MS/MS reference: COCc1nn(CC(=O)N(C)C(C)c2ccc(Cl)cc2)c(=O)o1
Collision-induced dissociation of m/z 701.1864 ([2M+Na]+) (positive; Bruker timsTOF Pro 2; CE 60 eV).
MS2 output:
96.041 : 33; 103.052 : 71; 120.083 : 34; 139.032 : 666; 170.057 : 283; 170.060 : 99; 172.064 : 32; 202.076 : 40; 202.081 : 88; 362.088 : 1000
